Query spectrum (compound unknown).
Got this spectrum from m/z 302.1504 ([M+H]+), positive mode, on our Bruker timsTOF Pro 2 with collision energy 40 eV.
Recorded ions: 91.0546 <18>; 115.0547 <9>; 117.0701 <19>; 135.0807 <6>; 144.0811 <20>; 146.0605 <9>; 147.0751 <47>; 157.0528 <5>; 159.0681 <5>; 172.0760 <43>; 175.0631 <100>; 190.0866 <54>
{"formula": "C16H19N3O3", "smiles": "COc1cccc2c1CCN(C(=O)Nc1c(C)noc1C)C2", "name": "N-(3,5-dimethyl-1,2-oxazol-4-yl)-5-methoxy-1,2,3,4-tetrahydroisoquinoline-2-carboxamide"}
